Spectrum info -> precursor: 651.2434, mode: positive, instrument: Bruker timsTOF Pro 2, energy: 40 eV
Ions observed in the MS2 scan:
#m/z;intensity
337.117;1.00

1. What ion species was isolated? [2M+Na]+
2. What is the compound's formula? C17H18N2O4
3. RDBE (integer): 10
